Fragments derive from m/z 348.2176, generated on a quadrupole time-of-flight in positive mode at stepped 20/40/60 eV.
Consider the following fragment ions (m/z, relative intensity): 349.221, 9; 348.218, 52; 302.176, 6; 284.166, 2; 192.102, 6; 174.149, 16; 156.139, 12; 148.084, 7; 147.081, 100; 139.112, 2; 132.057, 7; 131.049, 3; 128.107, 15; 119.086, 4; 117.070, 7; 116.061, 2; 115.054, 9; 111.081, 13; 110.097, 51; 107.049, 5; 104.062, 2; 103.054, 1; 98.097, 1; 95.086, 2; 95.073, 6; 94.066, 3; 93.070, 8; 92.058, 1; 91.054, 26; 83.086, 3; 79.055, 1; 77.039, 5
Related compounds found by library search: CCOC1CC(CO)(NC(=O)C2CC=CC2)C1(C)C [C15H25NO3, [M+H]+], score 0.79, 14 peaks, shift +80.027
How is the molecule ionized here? [M+H]+
Formula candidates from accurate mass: C20H29NO4 (+1.9 ppm), C21H25N5 (-1.9 ppm), C21H30FNS (+5.8 ppm), C11H28F3N7S (+7.0 ppm), C17H33NO4S (-7.8 ppm); 22 CHNOPSFCl formulas within 10 ppm
So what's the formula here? C20H29NO4
Which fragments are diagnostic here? 91.054 = benzyl/tropylium
Canonical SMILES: CCOC1CC(CO)(NC(=O)C2CCc3ccc(OC)cc32)C1(C)C
